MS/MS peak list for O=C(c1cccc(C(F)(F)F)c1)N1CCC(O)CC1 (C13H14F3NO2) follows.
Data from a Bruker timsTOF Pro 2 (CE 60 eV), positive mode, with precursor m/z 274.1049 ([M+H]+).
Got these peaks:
95.030;8
125.021;6
145.027;100 (C7H4F3+)
173.025;8
